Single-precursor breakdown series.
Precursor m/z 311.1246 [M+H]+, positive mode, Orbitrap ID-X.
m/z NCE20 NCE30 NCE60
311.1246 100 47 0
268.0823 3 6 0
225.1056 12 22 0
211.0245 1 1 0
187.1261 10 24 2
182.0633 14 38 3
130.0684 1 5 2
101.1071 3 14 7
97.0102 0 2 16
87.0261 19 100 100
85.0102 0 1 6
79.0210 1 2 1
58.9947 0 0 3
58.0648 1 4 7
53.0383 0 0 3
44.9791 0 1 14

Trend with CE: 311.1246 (C15H23N2OS2+) dominant early, 87.0261 (C4H7S+) dominant late.
FRAGMENTS: 225.1056 C11H17N2OS+, 187.1261 C9H19N2S+, 182.0633 C9H12NOS+, 101.1071 C5H13N2+, 97.0102 C5H5S+, 87.0261 C4H7S+, 44.9791 CHS+
FORMULA: C15H22N2OS2
SMILES: O=C(Cc1ccsc1)N1CCCN(C2CCSC2)CC1
